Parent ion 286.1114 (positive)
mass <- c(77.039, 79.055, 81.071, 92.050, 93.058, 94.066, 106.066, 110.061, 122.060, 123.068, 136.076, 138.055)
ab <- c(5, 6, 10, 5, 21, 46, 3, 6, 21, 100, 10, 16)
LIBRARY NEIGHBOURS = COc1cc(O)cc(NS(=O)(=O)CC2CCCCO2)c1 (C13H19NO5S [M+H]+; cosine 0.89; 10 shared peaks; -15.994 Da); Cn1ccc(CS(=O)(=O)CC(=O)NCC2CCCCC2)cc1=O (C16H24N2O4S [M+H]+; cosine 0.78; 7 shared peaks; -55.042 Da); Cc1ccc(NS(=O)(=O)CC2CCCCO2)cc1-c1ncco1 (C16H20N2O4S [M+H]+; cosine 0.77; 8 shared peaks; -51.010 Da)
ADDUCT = [M+H]+
NEUTRAL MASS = 285.1035
FORMULA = C13H19NO4S
FRAGMENTS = 123.068 C7H9NO+; 94.066 C6H8N+; 93.058 C6H7N+
DIAGNOSTIC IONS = 77.039 = phenyl
SMILES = COc1cccc(NS(=O)(=O)CC2CCCCO2)c1
INSTRUMENT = Bruker timsTOF Pro 2
COLLISION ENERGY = 40 eV
CCS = 163.0
